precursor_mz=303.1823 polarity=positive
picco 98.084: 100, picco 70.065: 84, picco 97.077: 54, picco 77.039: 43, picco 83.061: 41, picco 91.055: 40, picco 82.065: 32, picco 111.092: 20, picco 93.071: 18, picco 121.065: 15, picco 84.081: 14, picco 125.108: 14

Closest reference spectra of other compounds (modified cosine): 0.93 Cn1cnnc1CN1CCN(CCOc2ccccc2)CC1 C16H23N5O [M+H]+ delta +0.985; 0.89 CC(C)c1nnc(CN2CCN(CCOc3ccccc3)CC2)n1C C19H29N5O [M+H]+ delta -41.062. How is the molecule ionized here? [M+H]+. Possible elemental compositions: C13H23FN4O3 (-1.3 ppm), C16H22N4O2 (+2.5 ppm), C14H27N2O3P (-3.0 ppm), C16H30OS2 (+4.0 ppm), C11H22F4N4O (+6.8 ppm); 16 CHNOPSFCl formulas within 10 ppm. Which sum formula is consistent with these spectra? C16H22N4O2. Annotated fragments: 111.092 C6H11N2+, 98.084 C5H10N2+, 97.077 C5H9N2+, 91.055 C7H7+, 83.061 C4H7N2+, 82.065 C5H8N+, 77.039 C6H5+, 70.065 C4H8N+. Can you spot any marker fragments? 77.039 = phenyl. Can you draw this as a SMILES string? Cc1nnc(CN2CCN(CCOc3ccccc3)CC2)o1. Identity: 1-[(5-methyl-1,3,4-oxadiazol-2-yl)methyl]-4-(2-phenoxyethyl)piperazine. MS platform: Bruker timsTOF Pro 2. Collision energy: 60 eV. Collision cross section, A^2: 170.7.
